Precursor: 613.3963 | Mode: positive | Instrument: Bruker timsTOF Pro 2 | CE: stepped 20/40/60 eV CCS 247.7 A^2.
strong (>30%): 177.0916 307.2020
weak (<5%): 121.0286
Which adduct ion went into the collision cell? [2M+H]+. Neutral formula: C17H26N2O3. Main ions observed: 307.2020 C17H27N2O3+, 177.0916 C11H13O2+, 121.0286 C7H5O2+. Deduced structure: CC(C)COc1cccc(C(=O)N2CC(O)C(N(C)C)C2)c1.
